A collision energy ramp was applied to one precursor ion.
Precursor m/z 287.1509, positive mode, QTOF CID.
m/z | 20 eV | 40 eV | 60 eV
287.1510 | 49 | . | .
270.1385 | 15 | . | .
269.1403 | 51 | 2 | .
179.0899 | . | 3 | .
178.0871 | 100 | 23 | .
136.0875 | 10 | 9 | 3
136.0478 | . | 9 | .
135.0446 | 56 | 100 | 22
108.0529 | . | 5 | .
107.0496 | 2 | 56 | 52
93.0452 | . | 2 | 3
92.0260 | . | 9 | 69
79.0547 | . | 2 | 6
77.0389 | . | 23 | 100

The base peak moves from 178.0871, C10H12NO2+, at the lowest energy to 77.0389, C6H5+, at the highest.
1. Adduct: [M+H]+
2. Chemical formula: C15H18N4O2
3. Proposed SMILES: COc1cccc(C(=O)NCCNc2cncc(C)n2)c1
4. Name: 3-methoxy-N-{2-[(6-methylpyrazin-2-yl)amino]ethyl}benzamide
